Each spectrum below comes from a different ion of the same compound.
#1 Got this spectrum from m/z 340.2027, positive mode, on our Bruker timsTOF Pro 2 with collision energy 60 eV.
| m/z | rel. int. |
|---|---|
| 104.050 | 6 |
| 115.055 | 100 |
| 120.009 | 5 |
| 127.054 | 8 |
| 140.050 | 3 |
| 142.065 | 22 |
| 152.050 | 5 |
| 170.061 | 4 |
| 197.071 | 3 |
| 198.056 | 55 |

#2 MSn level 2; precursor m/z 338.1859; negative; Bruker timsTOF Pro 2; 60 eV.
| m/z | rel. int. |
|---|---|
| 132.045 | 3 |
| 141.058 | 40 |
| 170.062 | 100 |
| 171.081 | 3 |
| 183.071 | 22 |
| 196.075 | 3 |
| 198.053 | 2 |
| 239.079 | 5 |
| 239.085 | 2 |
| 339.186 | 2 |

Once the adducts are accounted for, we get 339.1954 from 340.2027 as [M+H]+, 339.1932 from 338.1859 as [M-H]-.
Formula: C20H25N3O2
Fragments: from the [M-H]- precursor, 170.062 C11H8NO-; 141.058 C10H7N-
Smiles: CC(C)CN1CCN(C(=O)c2ccc(-c3ccccc3)[nH]c2=O)CC1
